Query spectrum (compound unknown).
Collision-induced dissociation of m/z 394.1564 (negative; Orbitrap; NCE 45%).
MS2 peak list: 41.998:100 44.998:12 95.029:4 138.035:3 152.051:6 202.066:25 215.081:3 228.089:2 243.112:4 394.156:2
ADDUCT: [M-H]-
FORMULA: C22H22FN3O3
SMILES: Cc1ccc(CN2C(=O)NC3(CCCN(C(=O)c4cccc(F)c4)C3)C2=O)cc1
